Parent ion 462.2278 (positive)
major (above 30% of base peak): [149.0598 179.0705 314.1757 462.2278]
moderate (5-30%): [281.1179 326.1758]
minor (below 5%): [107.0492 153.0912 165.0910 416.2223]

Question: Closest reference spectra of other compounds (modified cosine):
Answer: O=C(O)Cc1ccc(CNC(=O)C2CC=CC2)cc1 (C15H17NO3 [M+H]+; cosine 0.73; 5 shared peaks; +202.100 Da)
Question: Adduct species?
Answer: [M+H]+
Question: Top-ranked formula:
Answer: C28H31NO5
Question: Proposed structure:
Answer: COc1cc(C(=O)N(CCCc2ccccc2)Cc2ccc(CC(=O)O)cc2)cc(OC)c1C
Question: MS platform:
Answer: Orbitrap ID-X
Question: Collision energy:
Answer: NCE 20%
